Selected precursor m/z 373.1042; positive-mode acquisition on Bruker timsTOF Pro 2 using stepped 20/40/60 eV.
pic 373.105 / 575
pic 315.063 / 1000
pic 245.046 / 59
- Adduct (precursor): [M+Na]+
- Which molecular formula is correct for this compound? C16H19ClN4O3
- Canonical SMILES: COC(C)c1noc(CNc2cc(N3CCCC3=O)ccc2Cl)n1
